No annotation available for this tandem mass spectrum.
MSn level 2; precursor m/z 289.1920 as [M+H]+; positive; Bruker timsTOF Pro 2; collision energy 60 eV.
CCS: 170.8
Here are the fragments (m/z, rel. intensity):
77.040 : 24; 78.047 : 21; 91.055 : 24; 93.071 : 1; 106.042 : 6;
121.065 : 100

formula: C17H24N2O2
groups: methoxy, urea, benzene ring
smiles: COc1ccc(CN(C)C(=O)NCC2CC=CCC2)cc1
